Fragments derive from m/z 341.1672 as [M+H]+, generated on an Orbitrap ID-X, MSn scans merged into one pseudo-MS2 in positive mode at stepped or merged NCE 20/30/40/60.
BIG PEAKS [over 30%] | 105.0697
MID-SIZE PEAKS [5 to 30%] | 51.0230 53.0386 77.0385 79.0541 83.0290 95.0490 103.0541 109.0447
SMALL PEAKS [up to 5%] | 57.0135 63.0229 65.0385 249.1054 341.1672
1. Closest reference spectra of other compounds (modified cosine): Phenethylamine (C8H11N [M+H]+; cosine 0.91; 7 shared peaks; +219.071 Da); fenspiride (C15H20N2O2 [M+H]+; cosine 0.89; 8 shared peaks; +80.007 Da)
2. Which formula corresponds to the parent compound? C20H21FN2O2
3. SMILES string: Cc1ccc(CN2CC(C(=O)CNc3ccc(F)cc3)CC2=O)cc1
